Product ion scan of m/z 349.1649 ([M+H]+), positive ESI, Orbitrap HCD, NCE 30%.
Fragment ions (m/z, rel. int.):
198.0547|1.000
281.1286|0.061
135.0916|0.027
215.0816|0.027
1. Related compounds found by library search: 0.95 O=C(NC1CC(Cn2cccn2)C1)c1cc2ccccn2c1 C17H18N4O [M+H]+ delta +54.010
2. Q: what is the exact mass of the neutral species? 348.1586
3. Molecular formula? C20H20N4O2
4. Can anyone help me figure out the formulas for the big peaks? 281.1286 C17H17N2O2+, 198.0547 C12H8NO2+
5. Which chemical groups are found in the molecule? amide; benzene ring; pyridine; pyrazole
6. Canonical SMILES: O=C(NC1CC(Cn2cccn2)C1)c1ccc(Oc2cccnc2)cc1
